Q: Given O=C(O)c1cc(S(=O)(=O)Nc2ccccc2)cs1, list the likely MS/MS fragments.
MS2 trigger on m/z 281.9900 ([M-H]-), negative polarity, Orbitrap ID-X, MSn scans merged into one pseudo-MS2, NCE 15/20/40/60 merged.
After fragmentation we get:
M/Z          Height
281.9893     7
237.9994     100
174.0378     23
140.0502     7
96.9989      13
92.0503      36
91.0425      38
82.9958      8
81.9880      9
80.9802      7
63.9621      9
56.9802      17
